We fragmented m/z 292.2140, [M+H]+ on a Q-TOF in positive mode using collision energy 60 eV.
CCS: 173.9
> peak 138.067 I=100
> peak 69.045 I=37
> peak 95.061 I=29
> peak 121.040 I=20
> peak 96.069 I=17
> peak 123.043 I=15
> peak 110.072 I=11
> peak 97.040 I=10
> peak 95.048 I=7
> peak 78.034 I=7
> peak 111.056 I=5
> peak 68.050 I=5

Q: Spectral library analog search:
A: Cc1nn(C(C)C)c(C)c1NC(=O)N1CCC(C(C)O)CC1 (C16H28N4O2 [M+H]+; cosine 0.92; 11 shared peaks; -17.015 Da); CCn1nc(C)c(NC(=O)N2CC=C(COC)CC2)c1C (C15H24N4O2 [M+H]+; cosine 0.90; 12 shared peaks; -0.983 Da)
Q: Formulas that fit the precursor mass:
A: C12H26FN5O2 (-1.1 ppm), C15H25N5O (+2.8 ppm), C14H30ClN3O (-3.5 ppm), C12H29N5OS (-8.8 ppm); 7 CHNOPSFCl formulas within 10 ppm
Q: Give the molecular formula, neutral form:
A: C15H25N5O
Q: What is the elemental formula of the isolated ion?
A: C15H26N5O+
Q: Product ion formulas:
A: 138.067 C6H8N3O+; 95.061 C5H7N2+; 69.045 C3H5N2+
Q: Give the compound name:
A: 3-(2-cyanoethyl)-1-[3,5-dimethyl-1-(propan-2-yl)-1H-pyrazol-4-yl]-3-(propan-2-yl)urea
Q: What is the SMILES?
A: Cc1nn(C(C)C)c(C)c1NC(=O)N(CCC#N)C(C)C
